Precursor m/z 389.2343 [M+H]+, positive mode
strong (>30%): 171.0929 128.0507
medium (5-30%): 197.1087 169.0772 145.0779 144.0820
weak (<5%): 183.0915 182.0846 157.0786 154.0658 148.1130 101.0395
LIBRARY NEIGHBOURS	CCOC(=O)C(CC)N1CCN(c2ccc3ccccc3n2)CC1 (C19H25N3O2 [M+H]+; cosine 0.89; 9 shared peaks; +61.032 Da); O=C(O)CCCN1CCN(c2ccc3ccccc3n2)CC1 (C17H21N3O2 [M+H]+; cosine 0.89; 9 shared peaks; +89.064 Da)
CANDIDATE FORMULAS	C24H28N4O (+1.8 ppm), C13H31ClF2N8O (-1.9 ppm), C12H32N6O8 (-2.9 ppm), C20H36O5S (-3.4 ppm), C14H34FN4O5P (+5.0 ppm); 54 CHNOPSFCl formulas within 10 ppm
FORMULA	C24H28N4O
PRECURSOR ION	C24H29N4O+
FRAGMENTS	197.1087 C13H13N2+, 171.0929 C11H11N2+, 128.0507 C9H6N+
SMILES	C1CN(CC(=O)Nc2c(C)cc(C)cc2C)CCN1c1ccc2ccccc2n1
NAME	2-[4-(quinolin-2-yl)piperazin-1-yl]-N-(2,4,6-trimethylphenyl)acetamide
INSTRUMENT	Bruker timsTOF Pro 2
COLLISION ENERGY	60 eV
CCS	195.8
